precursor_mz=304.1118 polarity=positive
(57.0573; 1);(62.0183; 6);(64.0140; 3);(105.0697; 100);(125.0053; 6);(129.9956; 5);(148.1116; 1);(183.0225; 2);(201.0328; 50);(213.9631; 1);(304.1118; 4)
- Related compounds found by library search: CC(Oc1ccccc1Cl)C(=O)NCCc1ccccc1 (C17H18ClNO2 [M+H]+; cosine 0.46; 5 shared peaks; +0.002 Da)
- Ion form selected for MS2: [M+H]+
- What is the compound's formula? C15H17N3O2S
- Can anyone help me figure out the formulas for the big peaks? 105.0697 C8H9+
- SMILES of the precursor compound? CCNC(=O)c1nc(C(=O)NCCc2ccccc2)cs1
- Compound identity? N2-ETHYL-N4-(2-PHENYLETHYL)-1,3-THIAZOLE-2,4-DICARBOXAMIDE
- Instrument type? Orbitrap ID-X
- Which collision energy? 30% (normalized)
